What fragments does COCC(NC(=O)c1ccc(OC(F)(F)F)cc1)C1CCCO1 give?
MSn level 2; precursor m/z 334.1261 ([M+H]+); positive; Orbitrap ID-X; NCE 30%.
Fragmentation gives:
<peak_mz>69.0697 71.0490 79.0541 97.0647 115.0753 189.0158 206.0423 302.1000</peak_mz>
<y>97 485 99 461 111 673 85 999</y>
<annotation>"C5H9+" "C4H7O+" "C6H7+" "C6H9O+" "C6H11O2+" "C8H4F3O2+" "C8H7F3NO2+" "C14H15F3NO3+"</annotation>
